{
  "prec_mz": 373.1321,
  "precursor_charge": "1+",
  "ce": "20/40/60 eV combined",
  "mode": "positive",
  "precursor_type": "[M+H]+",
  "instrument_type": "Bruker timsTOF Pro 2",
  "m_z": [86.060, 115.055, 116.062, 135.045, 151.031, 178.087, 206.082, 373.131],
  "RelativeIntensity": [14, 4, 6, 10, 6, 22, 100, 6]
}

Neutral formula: C20H21ClN2O3. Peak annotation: 206.082 C11H12NO3+; 178.087 C10H12NO2+; 86.060 C4H8NO+. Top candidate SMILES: C1C(NC(=O)c2ccccc2OCC(=O)N(C)C)C1c1ccc(Cl)cc1.
